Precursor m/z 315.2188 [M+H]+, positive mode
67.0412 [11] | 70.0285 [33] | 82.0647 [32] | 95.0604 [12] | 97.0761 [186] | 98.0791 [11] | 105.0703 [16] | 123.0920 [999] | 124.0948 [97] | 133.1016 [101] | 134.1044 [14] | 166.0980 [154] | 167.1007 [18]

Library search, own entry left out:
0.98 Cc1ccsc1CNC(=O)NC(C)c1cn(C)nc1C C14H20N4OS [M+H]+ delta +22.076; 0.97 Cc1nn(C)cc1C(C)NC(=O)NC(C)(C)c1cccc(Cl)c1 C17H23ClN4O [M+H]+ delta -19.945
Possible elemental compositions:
C18H26N4O (+2.7 ppm), C17H31ClN2O (-3.1 ppm), C13H26F4N4 (+6.9 ppm), C17H30O5 (+7.0 ppm), C15H30N4OS (-8.0 ppm); 13 CHNOPSFCl formulas within 10 ppm
Which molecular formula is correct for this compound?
C18H26N4O
Best-matching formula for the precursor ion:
C18H27N4O+
Resolved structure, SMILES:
Cc1cc(C)cc(C(C)NC(=O)NC(C)c2cn(C)nc2C)c1
Instrument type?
Bruker timsTOF Pro 2
Which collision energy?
40 eV
CCS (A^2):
179.3
